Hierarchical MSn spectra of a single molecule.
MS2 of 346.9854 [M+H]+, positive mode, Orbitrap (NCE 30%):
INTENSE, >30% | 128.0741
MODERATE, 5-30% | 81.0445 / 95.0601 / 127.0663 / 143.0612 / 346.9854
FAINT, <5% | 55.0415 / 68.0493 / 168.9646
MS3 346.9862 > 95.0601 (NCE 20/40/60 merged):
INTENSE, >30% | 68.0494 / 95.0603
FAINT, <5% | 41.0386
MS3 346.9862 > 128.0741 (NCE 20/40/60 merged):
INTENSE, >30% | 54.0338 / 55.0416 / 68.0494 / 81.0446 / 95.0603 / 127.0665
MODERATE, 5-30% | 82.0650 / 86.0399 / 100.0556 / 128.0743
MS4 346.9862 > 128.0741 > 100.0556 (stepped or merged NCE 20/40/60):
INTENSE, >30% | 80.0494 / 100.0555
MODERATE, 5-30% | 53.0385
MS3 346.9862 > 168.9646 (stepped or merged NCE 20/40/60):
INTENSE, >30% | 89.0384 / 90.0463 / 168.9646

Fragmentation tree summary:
C12H13BrFN2O2S+ -(C7H6BrFO2S)-> C5H7N2+
C12H13BrFN2O2S+ -(C6H4BrO2S)-> C6H9FN2+ -(CH2N)-> C5H7FN+
Question: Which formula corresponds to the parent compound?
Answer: C12H12BrFN2O2S
Question: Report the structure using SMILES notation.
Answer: O=S(=O)(Cc1cnn(CCF)c1)c1ccccc1Br
